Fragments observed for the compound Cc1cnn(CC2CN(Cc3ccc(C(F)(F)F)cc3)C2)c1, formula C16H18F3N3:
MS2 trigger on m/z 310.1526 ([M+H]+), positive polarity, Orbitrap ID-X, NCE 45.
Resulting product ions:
95.0602 40 C5H7N2+
121.0759 32 C7H9N2+
123.0915 50 C7H11N2+
135.0916 45 C8H11N2+
137.1072 88 C8H13N2+
159.0415 999 C8H6F3+
188.0681 239 C9H9F3N+
310.1526 183 C16H19F3N3+
